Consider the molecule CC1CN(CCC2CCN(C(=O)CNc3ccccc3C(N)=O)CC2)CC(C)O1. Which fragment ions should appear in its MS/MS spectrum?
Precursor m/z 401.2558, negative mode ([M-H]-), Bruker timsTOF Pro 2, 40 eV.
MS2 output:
m/z 102.0349[20%] / 114.0905[7%] / 117.0453[3%] / 120.0456[2%] / 129.0452[30%] / 131.0374[3%] / 132.0458[58%] / 145.0412[93%] / 147.0568[26%] / 157.0409[100%] / 175.0527[34%] / 343.1065[3%] / 369.2290[3%] / 383.2453[56%] / 397.2190[3%]
Collision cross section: 210.0
